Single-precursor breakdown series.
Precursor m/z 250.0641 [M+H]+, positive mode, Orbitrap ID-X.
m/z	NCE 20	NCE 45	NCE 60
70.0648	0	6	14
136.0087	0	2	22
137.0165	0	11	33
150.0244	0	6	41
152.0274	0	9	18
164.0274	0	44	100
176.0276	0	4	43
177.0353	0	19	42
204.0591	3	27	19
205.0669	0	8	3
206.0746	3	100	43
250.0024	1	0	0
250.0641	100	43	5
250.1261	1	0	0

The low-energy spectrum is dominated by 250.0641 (C11H12N3O2S+), the high-energy spectrum by 164.0274 (C7H6N3S+).
{"formula": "C11H11N3O2S", "smiles": "O=C(O)C1CCCN1c1ncnc2sccc12"}
